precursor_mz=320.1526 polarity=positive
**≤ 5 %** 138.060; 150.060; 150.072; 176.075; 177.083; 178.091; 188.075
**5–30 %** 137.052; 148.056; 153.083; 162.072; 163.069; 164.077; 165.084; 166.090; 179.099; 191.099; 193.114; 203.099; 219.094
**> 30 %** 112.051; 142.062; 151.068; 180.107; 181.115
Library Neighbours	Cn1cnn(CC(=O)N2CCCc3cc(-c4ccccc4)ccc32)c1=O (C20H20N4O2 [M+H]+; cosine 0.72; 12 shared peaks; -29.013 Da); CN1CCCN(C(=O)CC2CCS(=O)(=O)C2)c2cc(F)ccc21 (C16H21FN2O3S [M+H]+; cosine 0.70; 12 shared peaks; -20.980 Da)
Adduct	[M+H]+
Candidate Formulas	C12H19F2N5O3 (-0.9 ppm), C15H18FN5O2 (+2.7 ppm), C14H23ClFN3O2 (-3.0 ppm); 35 CHNOPSFCl formulas within 10 ppm
Formula	C15H18FN5O2
Fragments	193.114 C11H14FN2+; 181.115 C10H14FN2+; 180.107 C10H13FN2+; 179.099 C10H12FN2+; 166.090 C9H11FN2+; 165.084 C9H10FN2+; 151.068 C8H8FN2+; 142.062 C5H8N3O2+
Smiles	CN1CCCN(C(=O)Cn2ncn(C)c2=O)c2ccc(F)cc21
Instrument	Bruker timsTOF Pro 2
Collision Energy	40 eV
